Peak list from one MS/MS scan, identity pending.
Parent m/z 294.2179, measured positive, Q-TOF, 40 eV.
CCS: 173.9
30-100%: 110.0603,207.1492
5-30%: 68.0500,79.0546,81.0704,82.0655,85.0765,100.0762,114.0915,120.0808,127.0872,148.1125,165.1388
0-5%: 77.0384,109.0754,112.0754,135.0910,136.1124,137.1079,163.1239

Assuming [M+H-CH3OH]+, what neutral mass results? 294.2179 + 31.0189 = 325.2368 Da.
12 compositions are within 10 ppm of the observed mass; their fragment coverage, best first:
C17H31N3O3 +0.9 ppm, 100%
C13H27N9O +9.2 ppm, 61%
C10H28FN9O2 +5.7 ppm, 57%
C11H32N7O2P +4.1 ppm, 47%
C10H31N9OS -1.2 ppm, 41%
The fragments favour C17H31N3O3 (+0.9 ppm; RDBE 4).
The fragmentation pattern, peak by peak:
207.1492 C12H19N2O+, loss of morpholine (C4H9NO)
165.1388 C10H17N2+, loss of C6H11NO2
120.0808 C8H10N+, loss of C8H18N2O2
110.0603 C6H8NO+, loss of C10H20N2O
100.0762 C5H10NO+, loss of C11H18N2O; methylene-morpholinium
82.0655 C5H8N+, loss of C11H20N2O2
81.0704 C6H9+, loss of C10H19N3O2
Structural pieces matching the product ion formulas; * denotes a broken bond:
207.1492 *CCN1CC(NC2CCC(*)CC2)CC1=O
110.0603 *CCN1CC(*)CC1=O
100.0762 *CN1CCOCC1
81.0704 *C1CCC(*)CC1
Conclusion: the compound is C1(NC2CC(=O)N(CCN3CCOCC3)C2)CCC(OC)CC1, formula C17H31N3O3.
Note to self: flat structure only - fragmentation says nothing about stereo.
